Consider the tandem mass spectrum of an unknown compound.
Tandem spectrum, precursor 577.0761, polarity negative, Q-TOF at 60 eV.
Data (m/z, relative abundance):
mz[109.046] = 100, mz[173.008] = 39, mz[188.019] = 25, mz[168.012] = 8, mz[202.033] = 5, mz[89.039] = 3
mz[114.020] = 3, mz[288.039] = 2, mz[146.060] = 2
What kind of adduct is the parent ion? [2M-H]-. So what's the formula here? C11H12FNO5S. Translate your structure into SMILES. Cc1cccc(F)c1S(=O)(=O)N1CC(O)(C(=O)O)C1. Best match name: 1-(2-fluoro-6-methylbenzenesulfonyl)-3-hydroxyazetidine-3-carboxylic acid.
